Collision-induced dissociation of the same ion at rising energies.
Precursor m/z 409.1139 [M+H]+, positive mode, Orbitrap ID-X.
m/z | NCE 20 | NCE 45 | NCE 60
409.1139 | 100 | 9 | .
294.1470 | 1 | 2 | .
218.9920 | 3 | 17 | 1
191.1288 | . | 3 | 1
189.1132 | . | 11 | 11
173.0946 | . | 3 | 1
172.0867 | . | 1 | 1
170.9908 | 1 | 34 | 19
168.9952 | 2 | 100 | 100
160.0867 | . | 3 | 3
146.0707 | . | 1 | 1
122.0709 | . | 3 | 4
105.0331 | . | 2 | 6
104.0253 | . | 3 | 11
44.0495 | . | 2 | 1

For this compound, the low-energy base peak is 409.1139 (C18H19F2N4O3S+) and the high-energy base peak is 168.9952 (C7H5O3S+).
{"fragments": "218.9920 C8H5F2O3S+, 189.1132 C10H13N4+, 170.9908 C7H4FO2S+, 168.9952 C7H5O3S+", "formula": "C18H18F2N4O3S", "smiles": "O=C(c1ccccc1S(=O)(=O)C(F)F)N1CC2CN(c3cnccn3)CC2C1"}
